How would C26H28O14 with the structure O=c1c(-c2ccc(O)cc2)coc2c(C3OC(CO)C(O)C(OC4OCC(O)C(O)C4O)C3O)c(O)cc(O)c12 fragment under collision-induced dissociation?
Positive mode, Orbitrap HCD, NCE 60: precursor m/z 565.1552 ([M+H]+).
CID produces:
73.0282|13  283.0610|89  284.0689|29  295.0609|13  297.0768|11  313.0715|100  323.0924|24  337.0714|23
